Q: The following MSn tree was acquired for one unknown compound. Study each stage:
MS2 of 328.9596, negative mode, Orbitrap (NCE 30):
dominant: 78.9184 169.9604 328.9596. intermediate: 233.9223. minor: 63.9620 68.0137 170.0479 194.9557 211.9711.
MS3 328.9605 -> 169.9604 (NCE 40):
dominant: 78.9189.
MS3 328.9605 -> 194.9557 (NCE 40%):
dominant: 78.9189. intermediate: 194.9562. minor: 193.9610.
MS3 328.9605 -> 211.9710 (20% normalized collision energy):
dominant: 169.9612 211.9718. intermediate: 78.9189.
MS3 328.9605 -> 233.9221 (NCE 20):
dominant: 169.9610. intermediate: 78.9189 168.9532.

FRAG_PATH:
C11H10BrN2O3S- -(C5H5NO3S)-> C6H5BrN-
C11H10BrN2O3S- -(C5H5NO)-> C6H5BrNO2S-
{"adduct": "[M-H]-", "formula": "C11H11BrN2O3S", "smiles": "Cc1noc(C)c1S(=O)(=O)Nc1ccc(Br)cc1"}
